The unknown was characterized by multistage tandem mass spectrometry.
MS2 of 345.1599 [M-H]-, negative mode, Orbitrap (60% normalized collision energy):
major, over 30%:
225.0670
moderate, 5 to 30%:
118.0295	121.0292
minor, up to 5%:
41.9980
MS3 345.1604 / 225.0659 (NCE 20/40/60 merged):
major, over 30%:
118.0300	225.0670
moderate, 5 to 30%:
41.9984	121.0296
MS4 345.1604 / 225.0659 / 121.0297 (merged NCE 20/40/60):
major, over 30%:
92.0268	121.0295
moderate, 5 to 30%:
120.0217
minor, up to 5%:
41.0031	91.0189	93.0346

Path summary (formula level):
C22H21N2O2-, minus C9H12 gives C13H9N2O2-
{"formula": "C22H22N2O2", "smiles": "CCOc1ccc(C(Cc2ccccc2)NC(=O)c2ccncc2)cc1", "name": "N-[1-(4-ethoxyphenyl)-2-phenylethyl]isonicotinamide"}
